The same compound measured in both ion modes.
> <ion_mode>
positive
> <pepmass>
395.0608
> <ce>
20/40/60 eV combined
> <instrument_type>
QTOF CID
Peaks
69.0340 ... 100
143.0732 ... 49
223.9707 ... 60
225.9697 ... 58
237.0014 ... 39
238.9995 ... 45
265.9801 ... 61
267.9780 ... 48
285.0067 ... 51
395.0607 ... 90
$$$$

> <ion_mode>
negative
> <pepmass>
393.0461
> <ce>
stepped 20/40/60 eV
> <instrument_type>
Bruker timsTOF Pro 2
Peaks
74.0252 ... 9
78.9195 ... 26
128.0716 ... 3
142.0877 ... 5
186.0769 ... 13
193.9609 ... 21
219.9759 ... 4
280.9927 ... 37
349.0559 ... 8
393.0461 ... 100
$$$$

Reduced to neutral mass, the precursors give 394.0535 from 395.0608 as [M+H]+; 394.0534 from 393.0461 as [M-H]-.
What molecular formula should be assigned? C17H19BrN2O4. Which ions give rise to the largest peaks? from the [M+H]+ precursor, 265.9801 C11H9BrNO2+, 237.0014 C10H10BrN2+, 143.0732 C10H9N+, 69.0340 C4H5O+. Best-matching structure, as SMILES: O=C(CC1CCOC1)NC(Cc1c[nH]c2ccc(Br)cc12)C(=O)O.
